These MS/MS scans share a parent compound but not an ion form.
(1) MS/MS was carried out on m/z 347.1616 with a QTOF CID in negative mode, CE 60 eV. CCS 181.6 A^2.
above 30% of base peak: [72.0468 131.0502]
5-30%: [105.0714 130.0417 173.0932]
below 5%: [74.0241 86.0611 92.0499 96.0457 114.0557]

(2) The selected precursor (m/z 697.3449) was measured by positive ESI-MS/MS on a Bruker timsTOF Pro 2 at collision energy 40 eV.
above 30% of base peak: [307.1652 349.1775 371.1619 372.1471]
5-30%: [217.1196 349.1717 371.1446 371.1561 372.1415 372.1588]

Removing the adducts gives 348.1689 from 347.1616 as [M-H]-; 348.1688 from 697.3449 as [2M+H]+.
Question: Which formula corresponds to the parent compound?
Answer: C18H24N2O5
Question: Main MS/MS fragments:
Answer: from the [M-H]- precursor, 173.0932 C7H13N2O3-, 131.0502 C9H7O-, 130.0417 C9H6O-, 105.0714 C8H9-, 72.0468 C3H6NO-
Question: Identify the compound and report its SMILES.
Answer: CC(=O)N(CC(=O)O)CC1CN(C(=O)Cc2ccccc2C)CCO1
